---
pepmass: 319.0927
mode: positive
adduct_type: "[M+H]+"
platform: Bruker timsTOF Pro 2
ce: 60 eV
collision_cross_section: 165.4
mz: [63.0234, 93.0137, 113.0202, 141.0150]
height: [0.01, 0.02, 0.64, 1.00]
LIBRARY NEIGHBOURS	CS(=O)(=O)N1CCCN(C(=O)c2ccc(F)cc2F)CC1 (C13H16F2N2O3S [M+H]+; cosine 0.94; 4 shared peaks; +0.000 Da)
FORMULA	C13H16F2N2O3S
FRAGMENTS	141.0150 C7H3F2O+; 113.0202 C6H3F2+
SMILES	Fc1cccc(F)c1C(=O)N1CCN(S(=O)(=O)CC)CC1
